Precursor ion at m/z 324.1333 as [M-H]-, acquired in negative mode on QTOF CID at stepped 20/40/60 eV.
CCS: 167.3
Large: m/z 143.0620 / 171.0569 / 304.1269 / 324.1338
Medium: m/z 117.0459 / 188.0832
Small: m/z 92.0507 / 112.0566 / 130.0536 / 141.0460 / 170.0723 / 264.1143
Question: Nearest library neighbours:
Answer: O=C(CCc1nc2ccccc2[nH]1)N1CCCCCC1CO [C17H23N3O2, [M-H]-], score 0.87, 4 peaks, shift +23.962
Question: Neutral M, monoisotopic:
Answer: 325.1402
Question: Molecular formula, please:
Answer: C16H18F3N3O
Question: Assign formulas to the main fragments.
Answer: 304.1269 C16H16F2N3O-; 171.0569 C10H7N2O-; 143.0620 C9H7N2-
Question: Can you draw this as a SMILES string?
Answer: O=C(CCc1nc2ccccc2[nH]1)N1CCCC(C(F)(F)F)C1
